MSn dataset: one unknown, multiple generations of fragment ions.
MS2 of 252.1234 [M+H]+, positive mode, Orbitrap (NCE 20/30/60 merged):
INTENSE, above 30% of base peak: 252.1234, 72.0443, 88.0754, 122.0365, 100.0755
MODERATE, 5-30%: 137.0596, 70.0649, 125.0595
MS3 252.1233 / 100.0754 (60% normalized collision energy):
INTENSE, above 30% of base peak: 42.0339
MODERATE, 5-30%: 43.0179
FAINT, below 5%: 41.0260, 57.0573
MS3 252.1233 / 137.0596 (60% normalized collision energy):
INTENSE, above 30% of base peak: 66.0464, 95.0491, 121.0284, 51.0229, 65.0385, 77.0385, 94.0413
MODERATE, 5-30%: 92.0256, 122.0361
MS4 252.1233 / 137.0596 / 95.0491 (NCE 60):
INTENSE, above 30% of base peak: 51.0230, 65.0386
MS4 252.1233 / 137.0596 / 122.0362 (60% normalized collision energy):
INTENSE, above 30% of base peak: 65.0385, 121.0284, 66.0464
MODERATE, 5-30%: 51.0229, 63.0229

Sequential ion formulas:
C13H18NO4+, minus C8H8O3 gives C5H10NO+
C13H18NO4+, minus C5H9NO2 gives C8H9O2+, minus C2H2O gives C6H7O+
C13H18NO4+, minus C5H9NO2 gives C8H9O2+, minus CH3 gives C7H6O2+
Formula: C13H17NO4
Smiles: COc1ccccc1OCC(=O)N1CC(C)(O)C1
